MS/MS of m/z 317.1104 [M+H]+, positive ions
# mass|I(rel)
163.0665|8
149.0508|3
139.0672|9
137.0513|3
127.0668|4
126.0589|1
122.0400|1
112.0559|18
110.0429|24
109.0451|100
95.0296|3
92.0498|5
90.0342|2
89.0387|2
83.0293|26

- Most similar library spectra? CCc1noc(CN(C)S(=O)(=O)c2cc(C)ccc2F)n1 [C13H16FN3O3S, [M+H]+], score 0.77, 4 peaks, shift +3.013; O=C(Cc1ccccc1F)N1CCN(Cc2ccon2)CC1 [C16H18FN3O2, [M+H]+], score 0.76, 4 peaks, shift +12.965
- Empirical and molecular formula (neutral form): C17H14F2N2O2
- Marker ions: 109.0451 = fluorobenzyl
- Top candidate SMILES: O=C1CCN(C(=O)Cc2cccc(F)c2)c2ccc(F)cc2N1
- Which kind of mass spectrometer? Bruker timsTOF Pro 2
- Which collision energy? 60 eV
- CCS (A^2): 170.8
